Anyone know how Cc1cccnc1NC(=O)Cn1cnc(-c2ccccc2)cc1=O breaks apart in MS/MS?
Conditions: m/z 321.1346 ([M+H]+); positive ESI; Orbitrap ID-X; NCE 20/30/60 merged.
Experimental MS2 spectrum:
(213.0660,1.000) (C12H9N2O2+)
(55.0178,0.828)
(109.0758,0.804) (C6H9N2+)
(321.1346,0.241) (C18H17N4O2+)
(149.0708,0.231) (C8H9N2O+)
(203.0815,0.200)
(121.0760,0.138) (C7H9N2+)
(185.0710,0.074) (C11H9N2O+)
